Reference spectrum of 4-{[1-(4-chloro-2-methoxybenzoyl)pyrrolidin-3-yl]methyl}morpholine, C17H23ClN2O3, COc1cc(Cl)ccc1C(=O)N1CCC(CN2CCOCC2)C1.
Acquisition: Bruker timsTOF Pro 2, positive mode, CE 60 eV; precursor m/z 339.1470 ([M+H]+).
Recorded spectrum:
+++ (>30%):
111.0001 [C6H4Cl+], 125.9872 [C6H3ClO+], 169.0058 [C8H6ClO2+]
++ (5-30%):
77.0390 [C6H5+], 113.0158 [C6H6Cl+], 153.9824 [C7H3ClO2+]
+ (<5%):
75.0234 [C6H3+], 97.9923 [C5H3Cl+], 100.0763 [C5H10NO+], 141.0108 [C7H6ClO+]
